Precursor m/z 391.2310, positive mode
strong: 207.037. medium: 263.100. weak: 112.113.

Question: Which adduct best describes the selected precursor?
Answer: [M+H]+
Question: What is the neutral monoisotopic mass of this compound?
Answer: 390.2231
Question: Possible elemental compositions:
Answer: C21H28F2N4O (+1.6 ppm), C21H36F2S2 (+2.8 ppm), C20H32F2O5 (+5.0 ppm); 52 CHNOPSFCl formulas within 10 ppm
Question: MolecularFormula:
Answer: C21H28F2N4O
Question: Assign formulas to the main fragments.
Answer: 263.100 C14H13F2N2O+, 207.037 C10H5F2N2O+
Question: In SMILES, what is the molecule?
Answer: CC(N)C1CCCN(C(=O)c2cn(C(C)(C)C)nc2-c2ccc(F)cc2F)C1
Question: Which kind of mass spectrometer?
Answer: Bruker timsTOF Pro 2
Question: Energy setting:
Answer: 40 eV
Question: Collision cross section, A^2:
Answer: 197.3
